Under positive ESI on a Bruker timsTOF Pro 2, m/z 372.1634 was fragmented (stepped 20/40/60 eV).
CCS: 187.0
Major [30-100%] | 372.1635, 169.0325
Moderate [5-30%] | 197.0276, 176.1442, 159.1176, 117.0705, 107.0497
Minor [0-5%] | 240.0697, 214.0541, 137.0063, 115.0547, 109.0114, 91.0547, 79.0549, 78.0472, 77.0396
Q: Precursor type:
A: [M+H]+
Q: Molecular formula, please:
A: C21H25NO3S
Q: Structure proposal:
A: CC1CC(c2ccccc2)C(C)N1C(=O)Cc1ccccc1S(C)(=O)=O
